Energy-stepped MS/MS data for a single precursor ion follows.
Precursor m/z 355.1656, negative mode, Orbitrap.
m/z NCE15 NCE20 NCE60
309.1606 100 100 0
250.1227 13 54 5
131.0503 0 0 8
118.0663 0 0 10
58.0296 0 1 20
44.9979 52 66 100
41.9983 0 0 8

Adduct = [M+HCOO]-
Formula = C19H22N2O2
Smiles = CC(=O)NC(Cc1ccccc1)C(=O)NC(C)c1ccccc1
Name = 2-(acetylamino)-3-phenyl-N-(1-phenylethyl)propanamide
